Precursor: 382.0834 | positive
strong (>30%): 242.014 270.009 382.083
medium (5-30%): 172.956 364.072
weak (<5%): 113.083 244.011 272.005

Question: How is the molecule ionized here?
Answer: [M+H]+
Question: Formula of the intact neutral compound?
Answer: C16H17Cl2N5O2
Question: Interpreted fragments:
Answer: 364.072 C16H16Cl2N5O+, 270.009 C12H10Cl2NO2+, 242.014 C11H10Cl2NO+, 172.956 C7H3Cl2O+
Question: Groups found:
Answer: amide, benzene ring, pyrrolidine, aryl chloride
Question: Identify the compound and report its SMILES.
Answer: Cn1cnnc1CNC(=O)C1CCCN1C(=O)c1ccc(Cl)c(Cl)c1
Question: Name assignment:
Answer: 1-(3,4-dichlorobenzoyl)-N-[(4-methyl-4H-1,2,4-triazol-3-yl)methyl]pyrrolidine-2-carboxamide
Question: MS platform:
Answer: Bruker timsTOF Pro 2
Question: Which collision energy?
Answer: 20 eV
Question: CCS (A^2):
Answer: 189.3
